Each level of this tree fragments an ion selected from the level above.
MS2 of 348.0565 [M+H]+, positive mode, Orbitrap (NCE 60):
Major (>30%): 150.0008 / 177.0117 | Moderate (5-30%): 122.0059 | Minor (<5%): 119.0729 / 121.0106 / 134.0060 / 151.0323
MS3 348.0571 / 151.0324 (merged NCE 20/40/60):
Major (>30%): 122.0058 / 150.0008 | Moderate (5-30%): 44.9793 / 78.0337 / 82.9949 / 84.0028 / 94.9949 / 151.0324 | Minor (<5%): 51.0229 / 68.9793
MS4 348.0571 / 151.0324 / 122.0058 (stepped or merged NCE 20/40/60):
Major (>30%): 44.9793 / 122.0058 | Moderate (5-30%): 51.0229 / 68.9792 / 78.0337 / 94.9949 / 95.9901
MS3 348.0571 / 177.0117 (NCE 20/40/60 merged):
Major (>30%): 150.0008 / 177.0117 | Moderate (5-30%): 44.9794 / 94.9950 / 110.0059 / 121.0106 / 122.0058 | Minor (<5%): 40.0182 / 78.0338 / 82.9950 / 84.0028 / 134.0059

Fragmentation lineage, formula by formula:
C16H15ClN3O2S+, minus C9H8ClNO2 gives C7H7N2S+, minus CH3N gives C6H4NS+
C16H15ClN3O2S+, minus C8H10ClNO gives C8H5N2OS+
formula	C16H14ClN3O2S
smiles	O=C(NCC(O)c1cccc(Cl)c1)c1cn[nH]c1-c1ccsc1
